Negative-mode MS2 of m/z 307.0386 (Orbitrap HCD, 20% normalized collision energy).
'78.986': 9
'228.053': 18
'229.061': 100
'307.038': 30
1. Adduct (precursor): [M-H]-
2. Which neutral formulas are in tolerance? C13H12N2O5S (-2.6 ppm), C13H15ClF2O2S (+3.1 ppm), C19H7F3O (+3.2 ppm); 40 CHNOPSFCl formulas within 5 ppm
3. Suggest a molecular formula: C13H12N2O5S
4. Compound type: Diphenylethers
5. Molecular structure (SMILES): CS(=O)(=O)Nc1ccc([N+](=O)[O-])cc1Oc1ccccc1
6. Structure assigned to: nimesulide
